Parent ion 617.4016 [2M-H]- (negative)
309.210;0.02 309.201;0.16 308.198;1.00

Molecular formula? C16H27N3O3
Annotated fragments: 308.198 C16H26N3O3-
Sum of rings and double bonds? 5
Which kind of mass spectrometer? Bruker timsTOF Pro 2
Which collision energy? 20 eV
Collision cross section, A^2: 248.7
